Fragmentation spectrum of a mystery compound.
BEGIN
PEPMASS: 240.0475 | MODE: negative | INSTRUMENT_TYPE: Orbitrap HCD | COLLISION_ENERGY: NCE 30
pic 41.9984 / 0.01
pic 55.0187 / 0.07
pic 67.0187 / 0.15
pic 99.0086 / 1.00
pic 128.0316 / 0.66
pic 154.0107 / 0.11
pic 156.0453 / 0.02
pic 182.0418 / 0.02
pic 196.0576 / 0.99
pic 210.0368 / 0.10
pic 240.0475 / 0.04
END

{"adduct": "[M-H]-", "neutral_mass": "241.0550", "precursor_ion": "C11H8F2NO3-", "neutral_losses": "CO2 (carbon dioxide) to 196.0576", "formula": "C11H9F2NO3", "smiles": "c1c(N2CC(C(=O)O)CC2=O)ccc(F)c1F", "name": "1-(3,4-difluorophenyl)-5-oxopyrrolidine-3-carboxylic acid"}
